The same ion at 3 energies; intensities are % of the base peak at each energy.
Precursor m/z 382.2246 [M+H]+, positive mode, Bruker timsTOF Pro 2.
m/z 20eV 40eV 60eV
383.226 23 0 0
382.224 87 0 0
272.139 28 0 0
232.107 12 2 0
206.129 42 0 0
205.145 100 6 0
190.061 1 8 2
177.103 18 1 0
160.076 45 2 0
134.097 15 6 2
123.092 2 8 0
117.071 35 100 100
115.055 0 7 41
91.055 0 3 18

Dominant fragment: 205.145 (C11H17N4+) at low energy, 117.071 (C9H9+) at high energy.
- Formula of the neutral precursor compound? C21H27N5O2
- Please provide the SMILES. CC1c2ccccc2CN1C(=O)NC1CCC(=O)NC1c1ccnn1C(C)C
